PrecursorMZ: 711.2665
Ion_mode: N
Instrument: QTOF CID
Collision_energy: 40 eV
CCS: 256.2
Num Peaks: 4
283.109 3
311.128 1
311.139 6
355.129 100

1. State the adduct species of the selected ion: [2M-H]-
2. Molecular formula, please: C19H20N2O5
3. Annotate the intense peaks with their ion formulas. 355.129 C19H19N2O5-, 311.139 C18H19N2O3-
4. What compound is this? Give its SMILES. CN(CC(=O)Nc1ccc2c(c1)OCCO2)Cc1cccc(C(=O)O)c1
